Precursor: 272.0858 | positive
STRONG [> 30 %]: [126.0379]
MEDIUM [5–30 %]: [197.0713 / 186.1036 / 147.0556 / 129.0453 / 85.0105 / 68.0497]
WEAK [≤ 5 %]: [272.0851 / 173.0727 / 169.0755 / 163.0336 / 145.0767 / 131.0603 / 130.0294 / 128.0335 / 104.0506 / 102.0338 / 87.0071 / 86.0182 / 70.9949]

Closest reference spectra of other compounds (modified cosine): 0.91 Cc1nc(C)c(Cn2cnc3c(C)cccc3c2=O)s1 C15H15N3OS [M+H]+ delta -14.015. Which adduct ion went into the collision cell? [M+H]+. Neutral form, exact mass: 271.0779. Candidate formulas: C9H16F2NO4P (+0.1 ppm), C14H13N3OS (+2.2 ppm), C13H18ClNOS (-4.6 ppm), C6H12ClF2N7O (+9.3 ppm); 27 CHNOPSFCl formulas within 10 ppm. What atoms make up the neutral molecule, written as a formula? C14H13N3OS. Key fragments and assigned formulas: 147.0556 C8H7N2O+; 130.0294 C8H4NO+; 129.0453 C8H5N2+; 126.0379 C6H8NS+. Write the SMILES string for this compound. Cc1nc(C)c(Cn2cnc3ccccc3c2=O)s1. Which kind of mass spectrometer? Bruker timsTOF Pro 2. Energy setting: 40 eV. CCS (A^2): 162.7.
